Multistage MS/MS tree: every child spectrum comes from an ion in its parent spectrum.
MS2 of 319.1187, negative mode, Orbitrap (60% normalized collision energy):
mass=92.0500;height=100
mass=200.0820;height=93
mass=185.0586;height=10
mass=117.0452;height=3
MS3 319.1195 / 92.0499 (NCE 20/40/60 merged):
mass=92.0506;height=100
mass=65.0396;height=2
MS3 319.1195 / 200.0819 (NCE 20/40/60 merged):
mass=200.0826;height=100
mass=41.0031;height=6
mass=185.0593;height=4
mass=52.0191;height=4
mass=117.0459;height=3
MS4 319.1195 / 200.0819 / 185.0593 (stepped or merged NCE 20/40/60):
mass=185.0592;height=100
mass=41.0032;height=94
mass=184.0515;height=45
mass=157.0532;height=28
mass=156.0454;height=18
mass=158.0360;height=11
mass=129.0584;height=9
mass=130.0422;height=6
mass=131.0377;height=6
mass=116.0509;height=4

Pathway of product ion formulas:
C18H15N4O2-, minus C12H9N3O2 gives C6H6N-
C18H15N4O2-, minus C7H5NO gives C11H10N3O-, minus CH3 gives C10H7N3O-
{"adduct": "[M-H]-", "formula": "C18H16N4O2", "smiles": "n1(C)nc(-c2cccc(NC(=O)Nc3ccccc3)c2)ccc1=O"}
